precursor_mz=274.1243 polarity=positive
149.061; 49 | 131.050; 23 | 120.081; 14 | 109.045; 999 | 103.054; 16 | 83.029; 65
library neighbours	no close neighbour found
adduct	[M+H]+
neutral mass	273.1165
formula	C16H16FNO2
smiles	Cc1ccc(C(=O)NCc2ccc(F)cc2)cc1CO
instrument	Bruker timsTOF Pro 2
collision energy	40 eV
ccs	167.3
